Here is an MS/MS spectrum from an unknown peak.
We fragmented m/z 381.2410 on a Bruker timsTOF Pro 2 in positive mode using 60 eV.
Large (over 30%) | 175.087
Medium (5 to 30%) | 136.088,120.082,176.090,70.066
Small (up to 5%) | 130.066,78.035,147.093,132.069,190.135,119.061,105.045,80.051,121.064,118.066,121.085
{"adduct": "[M+H]+", "neutral_mass": "380.2325", "precursor_ion": "C21H29N6O+", "formula": "C21H28N6O", "smiles": "c1cc(C(=O)NC2CCN(c3cc(CC)ncn3)CC2)cnc1N1CCCC1"}
